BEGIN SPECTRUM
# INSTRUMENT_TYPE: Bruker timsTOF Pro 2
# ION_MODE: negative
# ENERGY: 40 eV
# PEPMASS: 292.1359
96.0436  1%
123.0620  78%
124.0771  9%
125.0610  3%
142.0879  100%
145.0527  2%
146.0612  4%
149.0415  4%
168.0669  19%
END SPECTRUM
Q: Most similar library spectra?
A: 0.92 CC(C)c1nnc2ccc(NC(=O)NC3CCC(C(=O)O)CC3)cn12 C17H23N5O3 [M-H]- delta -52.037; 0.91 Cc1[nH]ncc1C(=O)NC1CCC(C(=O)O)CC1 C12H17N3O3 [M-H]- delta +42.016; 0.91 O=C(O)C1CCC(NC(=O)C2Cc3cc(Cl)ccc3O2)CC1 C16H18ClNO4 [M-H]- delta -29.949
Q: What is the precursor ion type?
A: [M-H]-
Q: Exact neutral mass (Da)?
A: 293.1427
Q: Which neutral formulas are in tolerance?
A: C16H20FNO3 (+1.6 ppm), C19H19NO2 (+5.4 ppm), C16H23NO2S (-6.1 ppm), C14H19F4NO (+9.9 ppm); 19 CHNOPSFCl formulas within 10 ppm
Q: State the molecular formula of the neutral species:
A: C16H20FNO3
Q: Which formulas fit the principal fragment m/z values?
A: 168.0669 C8H10NO3-, 142.0879 C7H12NO2-, 123.0620 C8H8F-
Q: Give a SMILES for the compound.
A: Cc1ccc(F)c(CC(=O)NC2CCC(C(=O)O)CC2)c1
